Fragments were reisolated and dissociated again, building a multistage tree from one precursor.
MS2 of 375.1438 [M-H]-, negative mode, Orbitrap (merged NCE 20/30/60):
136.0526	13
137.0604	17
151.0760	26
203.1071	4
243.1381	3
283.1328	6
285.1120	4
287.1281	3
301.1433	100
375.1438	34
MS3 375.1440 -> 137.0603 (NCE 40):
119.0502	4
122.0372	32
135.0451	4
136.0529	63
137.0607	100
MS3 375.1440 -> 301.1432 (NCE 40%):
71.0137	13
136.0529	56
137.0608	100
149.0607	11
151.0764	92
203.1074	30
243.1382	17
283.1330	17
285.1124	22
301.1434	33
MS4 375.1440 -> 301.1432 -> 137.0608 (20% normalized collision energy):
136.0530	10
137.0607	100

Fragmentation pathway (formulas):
C20H23O7- -(C12H14O5)-> C8H9O2-
C20H23O7- -(C2H2O3)-> C18H21O4- -(C10H12O2)-> C8H9O2-
formula	C20H24O7
class	Terpene lactones
name	Ailanthone
smiles	C=C1C(O)C2(O)OCC34C(CC5C(C)=CC(=O)C(O)C5(C)C23)OC(=O)CC14
